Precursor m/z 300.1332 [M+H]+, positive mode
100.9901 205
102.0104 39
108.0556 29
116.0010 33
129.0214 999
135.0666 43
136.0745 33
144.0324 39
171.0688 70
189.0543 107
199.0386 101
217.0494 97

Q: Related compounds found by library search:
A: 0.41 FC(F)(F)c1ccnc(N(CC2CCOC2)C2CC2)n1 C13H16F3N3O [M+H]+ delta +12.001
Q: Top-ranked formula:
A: C11H18ClN7O
Q: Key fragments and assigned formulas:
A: 199.0386 C7H8ClN4O+; 136.0745 C6H8N4+; 135.0666 C6H7N4+
Q: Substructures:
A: guanidine, aryl chloride
Q: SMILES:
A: CCN(c1nc(N)c(C(=O)N=C(N)N)nc1Cl)C(C)C
Q: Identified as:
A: EIPA
Q: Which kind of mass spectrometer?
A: Orbitrap ID-X
Q: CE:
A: NCE 60%
